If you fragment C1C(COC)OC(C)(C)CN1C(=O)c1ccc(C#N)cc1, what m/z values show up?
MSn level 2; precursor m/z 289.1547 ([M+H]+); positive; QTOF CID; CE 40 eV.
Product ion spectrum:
# ProductMz	Relative intensity	assignment
84.082	6	C5H10N+
102.035	38	C7H4N+
130.029	100	C8H4NO+
